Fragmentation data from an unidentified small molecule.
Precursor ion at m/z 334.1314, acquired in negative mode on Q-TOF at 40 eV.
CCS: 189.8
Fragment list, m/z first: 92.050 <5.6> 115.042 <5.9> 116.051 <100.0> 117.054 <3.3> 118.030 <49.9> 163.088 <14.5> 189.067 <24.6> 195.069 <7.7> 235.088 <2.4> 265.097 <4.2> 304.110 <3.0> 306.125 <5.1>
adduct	[M-H]-
formula	C18H17N5O2
groups	amide, benzene ring
smiles	CCNC(=O)c1cccc(NC(=O)c2ccc(-n3ccnn3)cc2)c1
